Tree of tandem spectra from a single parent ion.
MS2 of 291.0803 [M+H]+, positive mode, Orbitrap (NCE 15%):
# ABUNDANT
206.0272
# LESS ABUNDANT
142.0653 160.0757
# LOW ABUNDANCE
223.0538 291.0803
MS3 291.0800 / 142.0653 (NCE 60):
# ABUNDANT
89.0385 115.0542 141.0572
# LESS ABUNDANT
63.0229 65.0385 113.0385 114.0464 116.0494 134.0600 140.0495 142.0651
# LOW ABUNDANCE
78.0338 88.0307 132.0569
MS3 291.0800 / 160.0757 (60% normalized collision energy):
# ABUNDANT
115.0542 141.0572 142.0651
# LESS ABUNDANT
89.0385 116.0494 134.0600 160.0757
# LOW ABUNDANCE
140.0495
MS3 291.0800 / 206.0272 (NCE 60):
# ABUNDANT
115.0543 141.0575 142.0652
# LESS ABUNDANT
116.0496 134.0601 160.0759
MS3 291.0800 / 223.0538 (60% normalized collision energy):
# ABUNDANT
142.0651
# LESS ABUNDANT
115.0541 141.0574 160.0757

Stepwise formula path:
C14H15N2O3S+, minus C4H7NO3S gives C10H8N+
C14H15N2O3S+, minus C4H7NO gives C10H8NO2S+
C14H15N2O3S+, minus C4H4O gives C10H11N2O2S+
Formula	C14H14N2O3S
Smiles	C1(C(=O)NS(=O)(=O)Cc2cccc3cccnc23)CC1
